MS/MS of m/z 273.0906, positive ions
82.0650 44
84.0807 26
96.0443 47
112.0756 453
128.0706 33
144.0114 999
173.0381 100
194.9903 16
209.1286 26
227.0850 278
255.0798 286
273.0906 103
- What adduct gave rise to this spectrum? [M+H]+
- Empirical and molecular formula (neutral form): C11H16N2O4S
- Parent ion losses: H2O (water) to 255.0798
- Do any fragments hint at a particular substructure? 84.0807 = tetrahydropyridinium (piperidine type)
- Unsaturation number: 5
- Structural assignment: Cn1ccc(S(=O)(=O)N2CCC(C(=O)O)CC2)c1
- Which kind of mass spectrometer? Orbitrap ID-X
- Collision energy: NCE 20%
